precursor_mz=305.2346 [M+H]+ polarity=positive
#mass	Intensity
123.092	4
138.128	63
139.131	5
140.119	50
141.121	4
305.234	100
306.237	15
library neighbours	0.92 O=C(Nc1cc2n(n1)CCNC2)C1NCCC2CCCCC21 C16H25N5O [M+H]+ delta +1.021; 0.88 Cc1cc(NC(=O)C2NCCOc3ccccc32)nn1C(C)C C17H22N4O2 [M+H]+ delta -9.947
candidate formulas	C15H33N2O2P (-2.1 ppm), C17H28N4O (+3.3 ppm), C17H36S2 (+4.9 ppm); 8 CHNOPSFCl formulas within 10 ppm
formula	C17H28N4O
fragments	140.119 C7H14N3+; 138.128 C9H16N+; 123.092 C7H11N2+
smiles	Cc1cc(CCNC(=O)C2NCCC3CCCCC32)nn1C
name	N-[2-(1,5-dimethyl-1H-pyrazol-3-yl)ethyl]-decahydroisoquinoline-1-carboxamide
instrument	Bruker timsTOF Pro 2
collision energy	20 eV
ccs	175.8
